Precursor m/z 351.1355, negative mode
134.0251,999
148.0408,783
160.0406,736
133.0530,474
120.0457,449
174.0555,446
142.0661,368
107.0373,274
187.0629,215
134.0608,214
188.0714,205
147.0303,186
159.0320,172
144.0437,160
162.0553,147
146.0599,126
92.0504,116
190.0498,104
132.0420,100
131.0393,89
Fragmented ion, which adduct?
[M-H]-
How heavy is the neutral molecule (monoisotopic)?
352.1423
Formulas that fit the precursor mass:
C11H22FN6O4P (+1.0 ppm), C20H20N2O4 (+1.3 ppm), C18H22F2N2OS (+1.9 ppm), C15H21ClN6O2 (+3.8 ppm), C9H21F4N6O2P (+8.0 ppm); 74 CHNOPSFCl formulas within 10 ppm
Anyone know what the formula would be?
C20H20N2O4
Exercise: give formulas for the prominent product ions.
160.0406 C9H6NO2-; 148.0408 C8H6NO2-; 134.0251 C7H4NO2-
Unsaturation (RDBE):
12
Suggested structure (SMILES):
O=C(Nc1ccc2c(c1)OCCCO2)C1CCN1C(=O)c1ccccc1
Name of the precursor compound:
1-benzoyl-N-(3,4-dihydro-2H-1,5-benzodioxepin-7-yl)azetidine-2-carboxamide
Which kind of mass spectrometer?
Bruker timsTOF Pro 2
Collision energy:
60 eV
Collision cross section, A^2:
189.7
